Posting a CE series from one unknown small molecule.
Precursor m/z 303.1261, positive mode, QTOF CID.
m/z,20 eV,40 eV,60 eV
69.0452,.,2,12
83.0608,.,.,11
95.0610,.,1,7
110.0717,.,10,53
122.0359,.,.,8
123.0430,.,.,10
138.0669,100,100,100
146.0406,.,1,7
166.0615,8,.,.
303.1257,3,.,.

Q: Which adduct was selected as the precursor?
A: [M+H]+
Q: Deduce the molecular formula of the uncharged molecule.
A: C15H15FN4O2
Q: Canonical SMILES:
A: Cc1cc(NC(=O)C(=O)N2CCc3cccc(F)c32)nn1C
Q: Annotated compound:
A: N-(1,5-dimethyl-1H-pyrazol-3-yl)-2-(7-fluoro-2,3-dihydro-1H-indol-1-yl)-2-oxoacetamide
